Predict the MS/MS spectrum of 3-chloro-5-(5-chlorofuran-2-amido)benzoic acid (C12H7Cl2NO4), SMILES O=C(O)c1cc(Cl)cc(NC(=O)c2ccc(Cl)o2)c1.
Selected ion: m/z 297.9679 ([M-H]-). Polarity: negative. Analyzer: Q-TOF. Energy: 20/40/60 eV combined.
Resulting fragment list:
MZ = 218.002 297.968 195.982 151.990 233.996 253.979 170.001 154.030 261.992 182.024
Abund = 999 731 478 228 155 146 114 60 57 35
ion = [C11H5ClNO2-] [C12H6Cl2NO4-] [C8H3ClNO3-] [C7H3ClNO-] [C11H5ClNO3-] [C11H6Cl2NO2-] [C7H5ClNO2-] - [C12H5ClNO4-] [C11H4NO2-]
